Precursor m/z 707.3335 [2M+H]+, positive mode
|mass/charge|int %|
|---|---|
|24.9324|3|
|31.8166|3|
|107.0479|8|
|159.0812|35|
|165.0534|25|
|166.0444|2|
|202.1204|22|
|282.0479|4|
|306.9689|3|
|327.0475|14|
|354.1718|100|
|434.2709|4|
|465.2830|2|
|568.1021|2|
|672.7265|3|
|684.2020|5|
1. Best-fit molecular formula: C21H23NO4
2. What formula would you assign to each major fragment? 354.1718 C21H24NO4+, 165.0534 C9H9O3+, 159.0812 C11H11O+
3. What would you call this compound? rac-2-[4-({N-methyl-1-[(1R,2R)-2-(2-methylphenyl)cyclopropyl]formamido}methyl)phenoxy]acetic acid
4. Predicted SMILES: CN(Cc1ccc(OCC(=O)O)cc1)C(=O)C1CC1c1ccccc1C
5. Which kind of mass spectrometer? Bruker timsTOF Pro 2
6. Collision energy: stepped 20/40/60 eV
7. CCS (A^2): 234.2
